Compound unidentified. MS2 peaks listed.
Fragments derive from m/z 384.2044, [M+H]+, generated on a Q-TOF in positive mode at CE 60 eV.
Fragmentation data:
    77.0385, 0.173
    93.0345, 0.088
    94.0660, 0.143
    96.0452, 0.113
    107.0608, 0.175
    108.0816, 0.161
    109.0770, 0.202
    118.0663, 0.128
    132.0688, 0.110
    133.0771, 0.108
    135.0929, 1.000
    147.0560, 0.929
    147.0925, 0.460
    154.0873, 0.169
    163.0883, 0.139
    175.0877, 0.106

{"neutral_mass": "383.1957", "precursor_ion": "C20H26N5O3+", "diagnostic_ions": "77.0385 = phenyl", "formula": "C20H25N5O3", "groups": "lactam, methoxy, benzene ring, pyrazole", "smiles": "COCCN1C(=O)CC(CNc2nc3ccccc3o2)C1c1cnn(C)c1C"}
